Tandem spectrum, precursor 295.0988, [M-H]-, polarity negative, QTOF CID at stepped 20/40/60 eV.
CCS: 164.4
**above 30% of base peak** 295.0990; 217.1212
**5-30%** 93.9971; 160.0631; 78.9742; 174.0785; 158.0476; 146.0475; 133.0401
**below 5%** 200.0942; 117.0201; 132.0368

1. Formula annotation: C11H16N6O2S
2. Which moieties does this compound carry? aniline nitrogen; sulfonamide; piperazine; imidazole; pyrimidine
3. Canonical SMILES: CC1CN(c2ncnc3nc[nH]c23)CCN1S(C)(=O)=O
